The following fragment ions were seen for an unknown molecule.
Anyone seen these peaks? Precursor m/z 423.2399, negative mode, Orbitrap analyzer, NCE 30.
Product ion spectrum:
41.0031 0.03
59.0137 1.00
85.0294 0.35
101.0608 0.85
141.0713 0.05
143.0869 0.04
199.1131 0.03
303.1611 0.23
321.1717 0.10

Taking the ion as [M-H]-, the neutral mass is 423.2399 + 1.0073 = 424.2472 Da.
Candidates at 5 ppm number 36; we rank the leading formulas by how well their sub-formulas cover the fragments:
C24H32N4O3 -0.6 ppm, 100%
C23H36O7 +2.5 ppm, 100%
C17H29FN10O2 +3.0 ppm, 100%
Equal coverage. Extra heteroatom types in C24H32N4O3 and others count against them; C23H36O7 stands (+2.5 ppm, RDBE 6).
Can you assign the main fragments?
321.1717 C18H25O5-, loss of C5H10O2
303.1611 C18H23O4-, loss of C5H12O3
199.1131 C14H15O-, loss of C9H20O6
143.0869 C11H11-, loss of C12H24O7
141.0713 C11H9-, loss of C12H26O7
101.0608 C5H9O2-, loss of C18H26O5
85.0294 C4H5O2-, loss of C19H30O5
59.0137 C2H3O2-, loss of C21H32O5; acetate or sugar cross-ring ion
Each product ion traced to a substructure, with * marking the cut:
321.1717 *C1CC(O)C=C2C=CC(C)C(CCC(O)CC(O)CC(=O)O)C21
101.0608 *OC(=O)C(C)CC
59.0137 *CC(=O)O
What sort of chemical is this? Organic acids and derivatives > Hydroxy acids and derivatives > Medium-chain hydroxy acids and derivatives
Which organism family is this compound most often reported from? Trichocomaceae
Final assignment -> pravastatin, C23H36O7, CCC(C)C(=O)OC1CC(O)C=C2C=CC(C)C(CCC(O)CC(O)CC(=O)O)C21
